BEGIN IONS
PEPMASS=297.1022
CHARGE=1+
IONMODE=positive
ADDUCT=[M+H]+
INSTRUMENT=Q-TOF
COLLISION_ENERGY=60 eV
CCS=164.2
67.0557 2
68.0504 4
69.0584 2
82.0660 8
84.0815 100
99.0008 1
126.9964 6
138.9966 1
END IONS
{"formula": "C12H16N4O3S", "precursor_ion": "C12H17N4O3S+", "fragments": "126.9964 C4H3N2OS+, 84.0815 C5H10N+, 82.0660 C5H8N+, 68.0504 C4H6N+", "smiles": "CC(=O)N1CCC(C)(C(=O)Nc2nc(C(N)=O)cs2)C1"}
